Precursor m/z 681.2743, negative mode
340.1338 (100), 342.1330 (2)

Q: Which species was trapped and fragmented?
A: [2M-H]-
Q: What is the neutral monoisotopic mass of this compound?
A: 341.1409
Q: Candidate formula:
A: C15H23N3O4S
Q: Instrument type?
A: Bruker timsTOF Pro 2
Q: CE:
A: 20 eV
Q: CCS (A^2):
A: 255.1
